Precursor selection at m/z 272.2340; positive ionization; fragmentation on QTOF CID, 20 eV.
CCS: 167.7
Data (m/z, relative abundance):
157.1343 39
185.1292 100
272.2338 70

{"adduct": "[M+H]+", "neutral_mass": "271.2260", "precursor_ion": "C14H30N3O2+", "fragments": "185.1292 C9H17N2O2+, 157.1343 C8H17N2O+", "formula": "C14H29N3O2", "rdbe": "2", "groups": "tertiary amine, urea, morpholine", "name": "N-{2-[ethyl(propan-2-yl)amino]ethyl}-2,6-dimethylmorpholine-4-carboxamide", "smiles": "CCN(CCNC(=O)N1CC(C)OC(C)C1)C(C)C"}
